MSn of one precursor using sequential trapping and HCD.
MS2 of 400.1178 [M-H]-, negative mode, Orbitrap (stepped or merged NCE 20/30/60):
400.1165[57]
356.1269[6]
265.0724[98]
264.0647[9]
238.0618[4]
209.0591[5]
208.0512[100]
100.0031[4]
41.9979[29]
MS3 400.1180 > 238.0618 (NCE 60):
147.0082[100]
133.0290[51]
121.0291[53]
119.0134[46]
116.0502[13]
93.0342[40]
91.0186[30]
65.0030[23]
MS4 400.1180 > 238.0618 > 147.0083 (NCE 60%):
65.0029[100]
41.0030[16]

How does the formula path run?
C24H18NO5- -(C9H8NO2)-> C15H10O3-
Formula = C24H19NO5
Smiles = O=C(O)CNC(=O)c1c(-c2ccccc2)oc2ccc(OCc3ccccc3)cc12
